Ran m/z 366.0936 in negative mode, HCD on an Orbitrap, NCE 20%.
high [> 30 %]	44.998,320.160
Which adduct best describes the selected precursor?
[M+Cl]-
How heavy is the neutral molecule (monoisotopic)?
331.1242
Elemental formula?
C18H21NO3S
What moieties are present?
amide; alcohol; thioether; benzene ring; furan
Structure, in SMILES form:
CCSc1ccccc1C(=O)NCC1(O)CCCc2occc21
